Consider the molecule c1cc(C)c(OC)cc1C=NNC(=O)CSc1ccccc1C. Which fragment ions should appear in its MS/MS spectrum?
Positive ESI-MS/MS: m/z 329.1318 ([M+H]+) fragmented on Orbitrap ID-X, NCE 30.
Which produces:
strong: 137.042	148.075	165.102
weak: 135.080	139.075	149.071	162.037	163.086	177.102	329.132
